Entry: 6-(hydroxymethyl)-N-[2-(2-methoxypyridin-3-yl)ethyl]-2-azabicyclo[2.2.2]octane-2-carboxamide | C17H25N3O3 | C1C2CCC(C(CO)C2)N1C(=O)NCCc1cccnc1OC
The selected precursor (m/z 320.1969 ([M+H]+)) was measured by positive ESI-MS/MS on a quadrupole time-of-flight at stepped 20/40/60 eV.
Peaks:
320.197, 100;
168.102, 83;
150.092, 43;
142.123, 29;
136.076, 12;
125.097, 12;
122.097, 6;
122.061, 5;
107.086, 53;
105.070, 19;
104.050, 9;
97.102, 7;
95.086, 5;
94.067, 6;
93.069, 11;
91.055, 28;
81.070, 9;
79.055, 52;
77.039, 17
Collision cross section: 176.5
